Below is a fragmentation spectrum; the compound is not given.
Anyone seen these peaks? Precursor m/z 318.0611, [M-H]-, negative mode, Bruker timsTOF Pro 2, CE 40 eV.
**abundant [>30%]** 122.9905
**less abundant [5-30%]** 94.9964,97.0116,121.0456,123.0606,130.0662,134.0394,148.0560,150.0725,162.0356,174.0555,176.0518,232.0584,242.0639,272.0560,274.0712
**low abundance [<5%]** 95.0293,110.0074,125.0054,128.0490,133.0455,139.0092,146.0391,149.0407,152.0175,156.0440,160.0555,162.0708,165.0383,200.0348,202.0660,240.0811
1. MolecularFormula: C16H14FNO3S
2. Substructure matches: carboxylic acid, amide, benzene ring, thiophene, aryl fluoride
3. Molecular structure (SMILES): O=C(O)c1ccc(F)c2c1CN(C(=O)Cc1ccsc1)CC2
